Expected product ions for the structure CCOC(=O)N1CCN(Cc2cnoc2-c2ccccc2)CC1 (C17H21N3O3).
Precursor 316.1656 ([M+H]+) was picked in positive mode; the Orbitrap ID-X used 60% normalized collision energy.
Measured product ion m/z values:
Ion m/z;Relative intensity
196.0901;0.02
158.0598;0.05
147.0913;0.04
113.0705;0.03
105.0331;1.00
104.0491;0.03
103.0538;0.07
95.0488;0.07
91.0538;0.04
87.0913;0.04
80.0127;0.08
77.0382;0.07
52.0179;0.02
